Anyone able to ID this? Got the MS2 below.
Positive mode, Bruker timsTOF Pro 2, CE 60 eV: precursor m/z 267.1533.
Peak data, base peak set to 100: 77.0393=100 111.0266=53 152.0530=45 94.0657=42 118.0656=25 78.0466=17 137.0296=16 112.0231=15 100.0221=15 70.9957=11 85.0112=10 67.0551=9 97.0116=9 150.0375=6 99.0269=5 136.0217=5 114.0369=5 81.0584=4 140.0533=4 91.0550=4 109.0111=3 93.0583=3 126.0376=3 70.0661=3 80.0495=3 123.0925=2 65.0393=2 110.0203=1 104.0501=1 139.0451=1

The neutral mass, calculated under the [M+H]+ assumption, is 267.1533 - 1.0073 = 266.1460 Da.
The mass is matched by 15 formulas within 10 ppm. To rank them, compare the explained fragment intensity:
C14H22N2OS +2.8 ppm, 96%
C7H19FN8S +8.6 ppm, 69%
C19H19F -4.0 ppm, 31%
Record: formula C14H22N2OS; mass accuracy +2.8 ppm; RDBE 5; chosen by fragment support.
Fragment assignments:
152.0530 C8H10NS+, loss of C6H13NO
137.0296 C7H7NS+, loss of C7H16NO
118.0656 C8H8N+, loss of C6H15NOS
111.0266 C6H7S+, loss of C8H16N2O
94.0657 C6H8N+, loss of C8H15NOS
It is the C14H22N2OS compound drawn as CCC(CC)C(=O)N1CCCC1c1csc(C)n1.
